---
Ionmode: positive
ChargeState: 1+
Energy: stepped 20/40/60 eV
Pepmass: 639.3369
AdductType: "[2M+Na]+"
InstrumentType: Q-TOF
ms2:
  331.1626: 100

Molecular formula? C16H24N2O4. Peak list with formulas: 331.1626 C16H24N2NaO4+.
